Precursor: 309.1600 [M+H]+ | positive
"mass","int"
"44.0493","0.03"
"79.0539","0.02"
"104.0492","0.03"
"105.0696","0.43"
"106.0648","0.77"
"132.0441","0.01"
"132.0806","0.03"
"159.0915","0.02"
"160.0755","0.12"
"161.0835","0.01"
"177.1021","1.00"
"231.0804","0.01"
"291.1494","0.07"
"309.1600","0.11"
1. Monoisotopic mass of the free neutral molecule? 308.1525
2. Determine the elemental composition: C19H20N2O2
3. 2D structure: Cc1ccccc1CC(=O)NC1CCN(c2ccccc2)C1=O
4. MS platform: Orbitrap ID-X
5. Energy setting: merged NCE 20/30/60
